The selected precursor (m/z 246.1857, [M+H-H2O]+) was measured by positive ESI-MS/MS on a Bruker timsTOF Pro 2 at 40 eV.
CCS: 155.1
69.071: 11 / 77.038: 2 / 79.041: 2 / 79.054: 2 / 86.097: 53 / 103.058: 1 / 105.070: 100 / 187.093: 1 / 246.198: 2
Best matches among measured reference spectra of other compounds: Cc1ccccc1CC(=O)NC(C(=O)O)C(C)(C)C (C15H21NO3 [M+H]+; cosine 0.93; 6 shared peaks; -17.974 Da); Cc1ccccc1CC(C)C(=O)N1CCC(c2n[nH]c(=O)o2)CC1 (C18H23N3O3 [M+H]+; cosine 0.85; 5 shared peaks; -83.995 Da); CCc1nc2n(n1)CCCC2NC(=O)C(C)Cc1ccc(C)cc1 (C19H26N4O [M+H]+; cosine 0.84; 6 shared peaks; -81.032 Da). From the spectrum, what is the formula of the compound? C16H25NO2. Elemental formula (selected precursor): C16H24NO+. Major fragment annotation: 105.070 C8H9+, 86.097 C5H12N+, 69.071 C5H9+. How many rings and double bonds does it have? 5. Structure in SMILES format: Cc1ccc(CC(=O)NC(CCO)C(C)(C)C)cc1.
